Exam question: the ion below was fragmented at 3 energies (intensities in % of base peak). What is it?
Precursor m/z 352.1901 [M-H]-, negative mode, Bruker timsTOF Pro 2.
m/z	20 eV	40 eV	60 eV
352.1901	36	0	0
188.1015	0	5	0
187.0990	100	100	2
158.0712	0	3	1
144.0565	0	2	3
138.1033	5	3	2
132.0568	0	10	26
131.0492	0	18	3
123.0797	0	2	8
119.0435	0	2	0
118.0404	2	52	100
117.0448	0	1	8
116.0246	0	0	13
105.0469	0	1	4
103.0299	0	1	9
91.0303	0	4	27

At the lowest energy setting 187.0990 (C10H11N4-) is the base peak; at the highest, 118.0404 (C6H4N3-) is.
Deduce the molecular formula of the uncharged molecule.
C18H23N7O
Proposed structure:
CCCc1cc(NC(=O)N2CCN(c3ccc(C#N)cn3)CC2)n(C)n1
Best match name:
4-(5-cyanopyridin-2-yl)-N-(1-methyl-3-propyl-1H-pyrazol-5-yl)piperazine-1-carboxamide
